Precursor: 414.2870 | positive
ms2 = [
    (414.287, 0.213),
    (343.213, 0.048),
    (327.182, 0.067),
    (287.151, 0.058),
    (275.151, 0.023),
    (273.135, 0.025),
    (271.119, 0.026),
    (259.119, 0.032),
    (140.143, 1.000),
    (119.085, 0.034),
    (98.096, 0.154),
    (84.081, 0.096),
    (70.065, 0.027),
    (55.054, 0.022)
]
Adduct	[M+H]+
Formula	C23H35N5O2
Fragments	343.213 C19H27N4O2+; 327.182 C18H23N4O2+; 287.151 C15H19N4O2+; 259.119 C13H15N4O2+; 140.143 C9H18N+; 98.096 C6H12N+; 84.081 C5H10N+
Rdbe	9
Smiles	COc1cc2nc(N3CCCC3)nc(NCCCCCN3CCCC3)c2cc1OC
Instrument	Orbitrap ID-X, MSn scans merged into one pseudo-MS2
Collision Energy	merged NCE 20/40/60
